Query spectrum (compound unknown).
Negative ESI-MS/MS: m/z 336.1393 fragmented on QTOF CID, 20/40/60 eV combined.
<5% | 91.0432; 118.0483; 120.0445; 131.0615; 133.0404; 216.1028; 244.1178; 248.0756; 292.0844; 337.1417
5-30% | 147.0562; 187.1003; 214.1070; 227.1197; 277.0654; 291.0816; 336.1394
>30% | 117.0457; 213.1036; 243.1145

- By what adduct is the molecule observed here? [M-H]-
- What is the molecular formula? C16H23N3O3S
- Putative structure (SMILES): CN(C)S(C)(=O)=NC(=O)c1ccc(NC(=O)C2CC2(C)C)cc1
